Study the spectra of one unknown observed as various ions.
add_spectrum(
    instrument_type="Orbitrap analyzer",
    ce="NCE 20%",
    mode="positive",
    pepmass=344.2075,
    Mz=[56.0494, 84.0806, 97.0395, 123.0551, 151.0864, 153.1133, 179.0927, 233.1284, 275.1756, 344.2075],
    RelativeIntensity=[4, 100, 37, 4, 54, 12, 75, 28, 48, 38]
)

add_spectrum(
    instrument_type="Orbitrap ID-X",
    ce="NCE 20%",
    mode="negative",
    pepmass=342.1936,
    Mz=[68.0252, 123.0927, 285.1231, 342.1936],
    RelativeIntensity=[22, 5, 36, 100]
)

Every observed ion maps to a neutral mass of 343.2002 from 344.2075 as [M+H]+; 343.2009 from 342.1936 as [M-H]-.
Formula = C18H25N5O2
Fragments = from the [M-H]- precursor, 285.1231 C14H15N5O2-; 123.0927 C7H11N2-; 68.0252 C2H2N3-
Smiles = CCCCOc1ccc(NC(=O)N2CCC(n3ccnn3)CC2)cc1
